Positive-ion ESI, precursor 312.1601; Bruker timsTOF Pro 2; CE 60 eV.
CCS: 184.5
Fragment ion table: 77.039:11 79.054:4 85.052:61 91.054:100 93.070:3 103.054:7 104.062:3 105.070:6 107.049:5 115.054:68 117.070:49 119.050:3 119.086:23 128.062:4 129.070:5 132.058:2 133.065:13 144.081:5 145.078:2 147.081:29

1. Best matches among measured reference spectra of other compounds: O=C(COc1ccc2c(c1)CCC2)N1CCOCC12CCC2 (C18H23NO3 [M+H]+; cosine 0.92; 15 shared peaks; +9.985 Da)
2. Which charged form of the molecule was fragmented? [M+H]+
3. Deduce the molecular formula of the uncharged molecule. C19H21NO3
4. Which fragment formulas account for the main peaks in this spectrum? 115.054 C9H7+, 91.054 C7H7+, 85.052 C4H7NO+
5. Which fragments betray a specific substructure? 107.049 = hydroxybenzyl, 91.054 = benzyl/tropylium, 77.039 = phenyl
6. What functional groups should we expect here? amide; benzene ring
7. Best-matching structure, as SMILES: O=C(COc1ccc2c(c1)CCC2)NCCOc1ccccc1
